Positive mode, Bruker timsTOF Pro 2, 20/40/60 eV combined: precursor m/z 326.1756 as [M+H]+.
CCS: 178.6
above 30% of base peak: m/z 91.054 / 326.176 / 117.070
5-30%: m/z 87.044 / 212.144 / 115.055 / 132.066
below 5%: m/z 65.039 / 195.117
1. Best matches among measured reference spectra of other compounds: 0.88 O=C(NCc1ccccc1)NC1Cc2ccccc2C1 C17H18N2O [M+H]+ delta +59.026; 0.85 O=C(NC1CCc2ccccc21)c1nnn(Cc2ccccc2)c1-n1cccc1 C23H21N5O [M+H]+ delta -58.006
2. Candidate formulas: C20H23NO3 (+1.6 ppm), C17H24FNO4 (-1.9 ppm), C14H28ClNO5 (+8.4 ppm), C17H27NO3S (-8.7 ppm), C13H28NO6P (+8.9 ppm); 30 CHNOPSFCl formulas within 10 ppm
3. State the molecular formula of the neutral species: C20H23NO3
4. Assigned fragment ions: 212.144 C15H18N+, 117.070 C9H9+, 115.055 C9H7+, 91.054 C7H7+, 87.044 C4H7O2+
5. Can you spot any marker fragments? 91.054 = benzyl/tropylium
6. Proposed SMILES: O=C(NCC(Cc1ccccc1)c1ccccc1)C1COCCO1
